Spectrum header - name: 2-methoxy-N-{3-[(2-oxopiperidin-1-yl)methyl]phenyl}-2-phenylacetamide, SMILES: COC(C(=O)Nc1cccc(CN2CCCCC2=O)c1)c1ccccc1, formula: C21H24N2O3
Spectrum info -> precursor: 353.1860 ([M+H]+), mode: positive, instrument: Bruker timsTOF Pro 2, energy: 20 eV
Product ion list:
{(84.0810 3) <C5H10N+>; (100.0759 2) <C5H10NO+>; (112.0762 14) <C6H10NO+>; (121.0649 2) <C8H9O+>; (222.0922 100) <C15H12NO+>; (254.1179 5) <C16H16NO2+>; (293.1646 5) <C19H21N2O+>; (321.1603 31) <C20H21N2O2+>; (353.1862 9) <C21H25N2O3+>}
